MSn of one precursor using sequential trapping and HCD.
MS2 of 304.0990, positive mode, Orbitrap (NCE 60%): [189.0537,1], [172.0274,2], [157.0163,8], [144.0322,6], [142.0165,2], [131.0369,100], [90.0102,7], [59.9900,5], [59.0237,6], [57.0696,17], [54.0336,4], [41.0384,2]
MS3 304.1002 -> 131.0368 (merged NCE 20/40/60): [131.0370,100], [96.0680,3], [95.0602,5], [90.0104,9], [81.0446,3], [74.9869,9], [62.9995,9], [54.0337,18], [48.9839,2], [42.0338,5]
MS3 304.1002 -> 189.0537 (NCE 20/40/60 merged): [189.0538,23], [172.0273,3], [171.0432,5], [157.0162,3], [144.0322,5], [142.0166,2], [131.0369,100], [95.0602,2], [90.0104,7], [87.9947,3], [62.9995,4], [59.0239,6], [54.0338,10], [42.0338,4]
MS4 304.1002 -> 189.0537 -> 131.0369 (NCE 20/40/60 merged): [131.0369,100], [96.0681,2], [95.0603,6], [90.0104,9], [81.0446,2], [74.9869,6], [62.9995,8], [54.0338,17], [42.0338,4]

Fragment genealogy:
C11H19ClN5OS+ -(C6H11N3OS)-> C5H8ClN2+
C11H19ClN5OS+ -(C5H9NS)-> C6H10ClN4O+ -(CH2N2O)-> C5H8ClN2+
{"adduct": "[M+H]+", "formula": "C11H18ClN5OS", "name": "N-butyl-2-[(4-chloro-1,3-dimethyl-1H-pyrazol-5-yl)carbonyl]hydrazinecarbothioamide", "smiles": "CCCCNC(=S)NNC(=O)c1c(Cl)c(C)nn1C"}
